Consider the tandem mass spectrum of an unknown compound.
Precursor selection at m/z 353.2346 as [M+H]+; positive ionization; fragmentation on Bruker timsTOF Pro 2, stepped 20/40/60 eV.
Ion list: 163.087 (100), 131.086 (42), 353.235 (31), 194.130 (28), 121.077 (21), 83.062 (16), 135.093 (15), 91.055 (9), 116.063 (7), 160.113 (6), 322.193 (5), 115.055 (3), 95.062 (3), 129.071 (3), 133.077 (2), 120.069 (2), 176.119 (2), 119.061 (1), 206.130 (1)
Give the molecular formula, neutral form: C21H28N4O. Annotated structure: CN1C(=O)CCC(CNCc2cccc(C3CC3)c2)C1c1nccn1C.
